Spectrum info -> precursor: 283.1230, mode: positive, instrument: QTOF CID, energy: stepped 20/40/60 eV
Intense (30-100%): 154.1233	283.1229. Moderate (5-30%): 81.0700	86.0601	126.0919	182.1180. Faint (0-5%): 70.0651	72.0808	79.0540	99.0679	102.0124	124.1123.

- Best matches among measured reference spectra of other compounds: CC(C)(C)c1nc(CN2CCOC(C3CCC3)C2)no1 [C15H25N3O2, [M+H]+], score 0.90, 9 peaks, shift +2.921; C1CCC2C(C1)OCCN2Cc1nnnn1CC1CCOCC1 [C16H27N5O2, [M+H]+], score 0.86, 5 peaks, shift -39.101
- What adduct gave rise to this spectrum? [M+H]+
- Determine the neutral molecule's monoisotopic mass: 282.1150
- Formulas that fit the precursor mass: C10H12F2N8 (+1.5 ppm), C12H18N4O2S (+2.4 ppm), C17H15FN2O (-4.0 ppm), C13H19N2O3P (+8.5 ppm); 25 CHNOPSFCl formulas within 10 ppm
- Formula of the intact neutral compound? C12H18N4O2S
- Fragment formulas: 182.1180 C10H16NO2+; 154.1233 C9H16NO+; 126.0919 C7H12NO+; 86.0601 C4H8NO+; 81.0700 C6H9+; 79.0540 C6H7+; 70.0651 C4H8N+
- Propose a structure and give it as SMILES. O=C(CN1CCOC(C2CCC2)C1)Nc1nncs1
